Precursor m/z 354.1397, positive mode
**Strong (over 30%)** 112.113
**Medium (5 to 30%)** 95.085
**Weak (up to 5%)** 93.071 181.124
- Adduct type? [M+Na]+
- Which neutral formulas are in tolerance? C15H20F3N3O2 (-0.9 ppm), C12H21N5O6 (+3.9 ppm), C10H23F2N5O3S (+4.6 ppm); 41 CHNOPSFCl formulas within 10 ppm
- Formula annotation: C15H20F3N3O2
- Peak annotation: 112.113 C7H14N+; 95.085 C7H11+
- Moieties: amide; trifluoromethyl
- Tentative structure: O=C(NC1(c2noc(C(F)(F)F)n2)CCCCCC1)C1CCC1
- Which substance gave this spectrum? N-{1-[5-(trifluoromethyl)-1,2,4-oxadiazol-3-yl]cycloheptyl}cyclobutanecarboxamide
- Which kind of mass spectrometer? Bruker timsTOF Pro 2
- Which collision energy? 40 eV
- CCS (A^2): 182.2
